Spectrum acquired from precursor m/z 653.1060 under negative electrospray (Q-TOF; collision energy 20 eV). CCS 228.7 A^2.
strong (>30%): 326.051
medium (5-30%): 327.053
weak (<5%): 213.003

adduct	[2M-H]-
formula	C14H14FNO5S
